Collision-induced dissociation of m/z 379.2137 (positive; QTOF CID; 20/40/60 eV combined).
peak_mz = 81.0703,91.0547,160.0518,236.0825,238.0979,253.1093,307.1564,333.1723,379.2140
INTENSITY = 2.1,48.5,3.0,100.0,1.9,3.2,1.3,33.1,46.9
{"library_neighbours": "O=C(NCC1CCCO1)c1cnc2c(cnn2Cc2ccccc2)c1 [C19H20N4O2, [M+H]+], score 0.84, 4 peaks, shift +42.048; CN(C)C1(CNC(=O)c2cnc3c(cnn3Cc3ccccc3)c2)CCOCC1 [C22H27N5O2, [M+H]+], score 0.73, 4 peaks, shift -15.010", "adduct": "[M+H]+", "candidate_formulas": "C22H26N4O2 (+2.2 ppm), C14H27F5N4O2 (+2.7 ppm), C16H28F2N4O4 (-3.8 ppm), C20H25F3N4 (+8.7 ppm); 52 CHNOPSFCl formulas within 10 ppm", "formula": "C22H26N4O2", "fragments": "333.1723 C20H21N4O+; 253.1093 C14H13N4O+; 236.0825 C14H10N3O+; 160.0518 C8H6N3O+; 91.0547 C7H7+", "neutral_losses": "C2H6O (ethanol) to 333.1723", "rdbe": "12", "groups": "amide, benzene ring, pyridine, pyrazole", "smiles": "CCOC1CC(CCNC(=O)c2cnc3c(cnn3Cc3ccccc3)c2)C1"}
